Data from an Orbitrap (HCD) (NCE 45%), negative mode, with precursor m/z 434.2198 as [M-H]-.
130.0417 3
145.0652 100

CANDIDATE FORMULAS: C24H29N5O3 (+0.1 ppm), C23H33NO7 (+3.2 ppm), C21H35F2NO4S (+3.7 ppm); 45 CHNOPSFCl formulas within 5 ppm
FORMULA: C24H29N5O3
FRAGMENTS: 145.0652 C10H9O-; 130.0417 C7H4N3-
SMILES: C1COCCN1c1cc(N2CCCC(NC(=O)c3coc4ccc(CC)cc34)C2)ncn1
